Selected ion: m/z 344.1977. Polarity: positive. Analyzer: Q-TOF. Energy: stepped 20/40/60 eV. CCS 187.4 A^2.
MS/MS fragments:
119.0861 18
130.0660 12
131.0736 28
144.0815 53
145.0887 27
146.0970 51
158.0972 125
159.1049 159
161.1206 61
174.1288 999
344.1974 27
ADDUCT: [M+H]+
FORMULA: C19H25N3O3
GROUPS: methoxy, aniline nitrogen, benzene ring
SMILES: COC1(c2nnc(CN3CCCc4ccc(C)c(C)c43)o2)CCOC1
